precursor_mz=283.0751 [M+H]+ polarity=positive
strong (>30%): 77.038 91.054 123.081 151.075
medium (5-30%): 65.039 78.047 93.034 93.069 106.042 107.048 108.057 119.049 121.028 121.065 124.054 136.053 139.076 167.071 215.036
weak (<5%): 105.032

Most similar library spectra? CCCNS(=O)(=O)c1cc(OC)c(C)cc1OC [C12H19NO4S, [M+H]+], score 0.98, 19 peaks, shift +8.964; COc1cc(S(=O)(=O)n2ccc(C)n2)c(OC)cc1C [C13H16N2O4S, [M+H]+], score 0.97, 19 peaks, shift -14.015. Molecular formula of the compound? C12H14N2O4S. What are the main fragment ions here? 215.036 C9H11O4S+; 151.075 C9H11O2+; 139.076 C8H11O2+; 123.081 C8H11O+; 121.065 C8H9O+; 108.057 C7H8O+; 91.054 C7H7+; 77.038 C6H5+. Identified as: 1-(2,5-dimethoxy-4-methylbenzenesulfonyl)-1H-pyrazole. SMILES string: COc1cc(S(=O)(=O)n2cccn2)c(OC)cc1C. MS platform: Bruker timsTOF Pro 2. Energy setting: 20/40/60 eV combined. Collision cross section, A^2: 157.8.
